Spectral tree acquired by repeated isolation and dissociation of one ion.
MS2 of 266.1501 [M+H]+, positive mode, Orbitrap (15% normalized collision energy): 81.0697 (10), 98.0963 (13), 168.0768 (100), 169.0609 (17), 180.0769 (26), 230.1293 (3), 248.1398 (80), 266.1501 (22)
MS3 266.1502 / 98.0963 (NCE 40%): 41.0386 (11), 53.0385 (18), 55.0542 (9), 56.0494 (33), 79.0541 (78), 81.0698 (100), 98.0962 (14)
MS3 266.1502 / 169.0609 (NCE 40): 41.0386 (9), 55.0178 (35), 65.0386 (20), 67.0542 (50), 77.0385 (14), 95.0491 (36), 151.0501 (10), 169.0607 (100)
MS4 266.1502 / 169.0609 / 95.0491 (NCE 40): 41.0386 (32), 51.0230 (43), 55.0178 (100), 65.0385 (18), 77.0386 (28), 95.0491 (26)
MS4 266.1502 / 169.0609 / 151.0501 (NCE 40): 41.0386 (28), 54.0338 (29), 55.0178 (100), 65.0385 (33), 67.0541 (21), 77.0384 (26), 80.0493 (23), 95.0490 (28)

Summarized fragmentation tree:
C13H20N3O3+, minus C7H8N2O3 gives C6H12N+
formula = C13H19N3O3
smiles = Cc1n[nH]c(=O)c(C(=O)NCC2CCCC2O)c1C
